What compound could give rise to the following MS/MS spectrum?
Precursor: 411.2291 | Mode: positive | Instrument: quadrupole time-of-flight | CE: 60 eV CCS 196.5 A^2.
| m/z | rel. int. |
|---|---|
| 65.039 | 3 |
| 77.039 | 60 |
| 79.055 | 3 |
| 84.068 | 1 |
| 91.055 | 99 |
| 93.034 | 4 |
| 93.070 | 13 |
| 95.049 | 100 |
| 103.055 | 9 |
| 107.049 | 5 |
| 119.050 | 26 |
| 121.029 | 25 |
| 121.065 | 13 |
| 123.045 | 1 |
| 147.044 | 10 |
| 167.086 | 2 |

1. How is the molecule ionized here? [M+H]+
2. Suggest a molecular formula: C24H30N2O4
3. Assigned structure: O=C(c1ccccc1OCCOc1ccccc1)N1CCN(CC2CCCO2)CC1
